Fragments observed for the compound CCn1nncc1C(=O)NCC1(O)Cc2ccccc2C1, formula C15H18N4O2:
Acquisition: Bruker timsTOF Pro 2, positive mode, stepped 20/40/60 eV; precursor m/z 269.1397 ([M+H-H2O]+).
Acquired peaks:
strong (>30%): 129.0705 [C10H9+] 128.0619 [C10H8+]
medium (5-30%): 124.0514 [C5H6N3O+] 153.0781 [C6H9N4O+] 127.0543 [C10H7+] 96.0195 [C3H2N3O+]
weak (<5%): 79.0557 [C6H7+] 103.0552 [C8H7+]
CCS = 164.3
